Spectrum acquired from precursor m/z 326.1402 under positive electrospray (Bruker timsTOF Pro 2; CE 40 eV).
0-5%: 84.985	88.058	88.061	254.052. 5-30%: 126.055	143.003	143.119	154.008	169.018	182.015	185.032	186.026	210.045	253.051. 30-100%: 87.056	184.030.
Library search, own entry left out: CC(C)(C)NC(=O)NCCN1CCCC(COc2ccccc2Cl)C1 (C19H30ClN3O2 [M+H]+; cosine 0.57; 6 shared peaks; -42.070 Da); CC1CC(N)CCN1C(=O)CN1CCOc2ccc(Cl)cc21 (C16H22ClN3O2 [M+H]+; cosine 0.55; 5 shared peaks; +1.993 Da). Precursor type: [M+H]+. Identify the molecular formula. C12H19N7O2S. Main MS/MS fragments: 253.051 C8H9N6O2S+, 184.030 C5H6N5OS+, 87.056 C3H7N2O+. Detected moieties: urea, thioether. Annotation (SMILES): Cc1nn2c(SCCNC(=O)NC(C)(C)C)nnc2nc1O. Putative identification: 3-tert-butyl-1-[2-({7-hydroxy-6-methyl-[1,2,4]triazolo[4,3-b][1,2,4]triazin-3-yl}sulfanyl)ethyl]urea.
